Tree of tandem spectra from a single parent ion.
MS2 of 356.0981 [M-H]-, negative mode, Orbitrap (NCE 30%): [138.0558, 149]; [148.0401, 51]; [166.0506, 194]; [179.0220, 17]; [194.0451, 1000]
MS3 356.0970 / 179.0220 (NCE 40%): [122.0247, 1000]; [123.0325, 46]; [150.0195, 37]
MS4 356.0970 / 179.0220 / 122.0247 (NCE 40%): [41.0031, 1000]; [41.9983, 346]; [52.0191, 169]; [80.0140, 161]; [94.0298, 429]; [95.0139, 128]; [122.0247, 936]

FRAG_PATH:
C15H18NO9-, minus C7H13O5 gives C8H5NO4-, minus C2HO2 gives C6H4NO2-
Formula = C15H19NO9
Name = (2S,3R,4S,5S,6R)-2-[[(2R)-3-hydroxy-7-methoxy-2H-1,4-benzoxazin-2-yl]oxy]-6-(hydroxymethyl)oxane-3,4,5-triol
Smiles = COc1ccc2c(c1)OC(OC1OC(CO)C(O)C(O)C1O)C(=O)N2
